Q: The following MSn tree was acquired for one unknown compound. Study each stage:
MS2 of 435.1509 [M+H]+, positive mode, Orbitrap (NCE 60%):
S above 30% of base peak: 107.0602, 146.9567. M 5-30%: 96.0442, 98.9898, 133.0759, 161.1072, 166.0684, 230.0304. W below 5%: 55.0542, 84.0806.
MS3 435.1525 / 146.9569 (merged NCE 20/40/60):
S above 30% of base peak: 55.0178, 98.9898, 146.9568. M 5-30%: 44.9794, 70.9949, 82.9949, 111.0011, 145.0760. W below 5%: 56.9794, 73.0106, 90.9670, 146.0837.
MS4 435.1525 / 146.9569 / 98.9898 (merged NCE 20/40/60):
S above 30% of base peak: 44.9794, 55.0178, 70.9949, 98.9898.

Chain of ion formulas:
C20H27N4O3S2+, minus C16H24N4O gives C4H3O2S2+, minus OS gives C4H3OS+
{"formula": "C20H26N4O3S2", "smiles": "C1CC(NC(=O)C2CCCCN2S(=O)(=O)c2cccs2)CCN1c1ccccn1"}
